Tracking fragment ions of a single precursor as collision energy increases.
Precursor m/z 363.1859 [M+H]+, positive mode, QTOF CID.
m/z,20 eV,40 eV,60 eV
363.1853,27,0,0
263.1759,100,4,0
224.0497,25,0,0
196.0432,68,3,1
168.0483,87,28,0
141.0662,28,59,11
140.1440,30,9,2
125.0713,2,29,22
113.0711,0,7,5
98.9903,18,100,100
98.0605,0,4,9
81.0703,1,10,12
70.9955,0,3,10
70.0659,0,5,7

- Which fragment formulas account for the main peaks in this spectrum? 263.1759 C15H23N2O2+, 141.0662 C6H9N2O2+, 140.1440 C9H18N+, 125.0713 C6H9N2O+, 81.0703 C6H9+
- Which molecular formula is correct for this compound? C18H26N4O2S
- Suggested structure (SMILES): Cc1nnsc1C(=O)N1CCCC1C(=O)N1CCCC1C1CCCC1
